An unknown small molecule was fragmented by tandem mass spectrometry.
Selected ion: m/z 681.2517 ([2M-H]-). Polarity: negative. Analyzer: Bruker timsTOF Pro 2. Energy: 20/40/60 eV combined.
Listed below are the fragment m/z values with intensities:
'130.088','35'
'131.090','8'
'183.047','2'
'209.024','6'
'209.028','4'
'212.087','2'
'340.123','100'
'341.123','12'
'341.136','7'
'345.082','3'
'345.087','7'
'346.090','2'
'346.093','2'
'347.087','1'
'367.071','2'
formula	C16H23NO5S
groups	carboxylic acid; amide; sulfone; benzene ring
smiles	CCS(=O)(=O)c1cccc(CC(=O)NC(CC(C)C)C(=O)O)c1
